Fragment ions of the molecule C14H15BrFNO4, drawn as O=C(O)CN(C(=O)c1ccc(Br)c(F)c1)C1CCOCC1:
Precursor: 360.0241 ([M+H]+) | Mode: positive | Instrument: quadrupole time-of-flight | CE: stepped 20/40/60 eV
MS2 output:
**big peaks, 30-100%** 172.9403,200.9364
**mid-size peaks, 5-30%** 114.0920,275.9673
**small peaks, 0-5%** 85.0652,94.0220,257.9571,360.0254
